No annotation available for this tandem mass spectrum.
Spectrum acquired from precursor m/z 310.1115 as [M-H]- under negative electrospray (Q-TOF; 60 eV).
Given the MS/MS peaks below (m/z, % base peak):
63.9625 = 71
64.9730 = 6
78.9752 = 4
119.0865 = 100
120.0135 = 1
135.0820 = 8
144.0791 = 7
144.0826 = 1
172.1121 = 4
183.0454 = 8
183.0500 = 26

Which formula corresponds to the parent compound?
C15H21NO4S
Enter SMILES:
Cc1cc(C)c(S(=O)(=O)N(CCC(=O)O)C2CC2)c(C)c1
